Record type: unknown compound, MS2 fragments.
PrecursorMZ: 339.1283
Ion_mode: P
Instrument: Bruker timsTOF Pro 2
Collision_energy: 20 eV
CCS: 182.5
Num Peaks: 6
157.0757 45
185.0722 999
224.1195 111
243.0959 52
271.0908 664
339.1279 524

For [M+H]+ the neutral molecule weighs 339.1283 - 1.0073 = 338.1210.
Exam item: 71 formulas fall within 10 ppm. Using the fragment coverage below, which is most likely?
C18H18N4OS +2.6 ppm, 100%
C10H14N10O4 +3.2 ppm, 100%
C10H22N6O3S2 +4.6 ppm, 100%
C15H16F2N4O3 +5.8 ppm, 100%
Tie-break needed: C18H18N4OS = C10H14N10O4 on fragment coverage. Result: C18H18N4OS (+2.6 ppm, RDBE 12).
So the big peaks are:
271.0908 C15H15N2OS+, loss of C3H4N2
243.0959 C14H15N2S+, loss of C4H4N2O
224.1195 C14H14N3+, loss of C4H5NOS
185.0722 C11H9N2O+, loss of C7H10N2S
157.0757 C10H9N2+, loss of C8H10N2OS
Candidate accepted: Cc1csc(N(C(=O)c2ccc(Cn3cccn3)cc2)C2CC2)n1, C18H18N4OS.
